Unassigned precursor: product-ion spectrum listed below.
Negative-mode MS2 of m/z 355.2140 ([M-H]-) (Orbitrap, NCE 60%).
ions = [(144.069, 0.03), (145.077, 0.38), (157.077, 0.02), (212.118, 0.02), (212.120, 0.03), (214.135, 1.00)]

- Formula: C20H28N4O2
- Functional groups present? amide, benzene ring, piperidine, imidazole
- What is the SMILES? CCNC(=O)CCCC(=O)N1CCCC(c2nc3ccc(C)cc3[nH]2)C1
